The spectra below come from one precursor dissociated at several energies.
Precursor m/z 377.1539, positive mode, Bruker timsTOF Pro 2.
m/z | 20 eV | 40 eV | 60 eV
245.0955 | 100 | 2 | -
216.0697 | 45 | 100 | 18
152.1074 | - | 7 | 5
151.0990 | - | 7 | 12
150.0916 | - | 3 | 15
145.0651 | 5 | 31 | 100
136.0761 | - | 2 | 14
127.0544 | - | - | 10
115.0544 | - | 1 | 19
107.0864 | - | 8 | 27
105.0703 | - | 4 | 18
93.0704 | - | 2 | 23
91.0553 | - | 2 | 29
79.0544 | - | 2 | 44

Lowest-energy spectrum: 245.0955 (C10H17N2O3S+) on top. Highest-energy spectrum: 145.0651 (C10H9O+) on top.
- Name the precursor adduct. [M+H]+
- Formula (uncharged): C19H24N2O4S
- Identify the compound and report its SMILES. Cc1c(CNC(=O)N2CCCC3(CCS(=O)(=O)C3)C2)oc2ccccc12
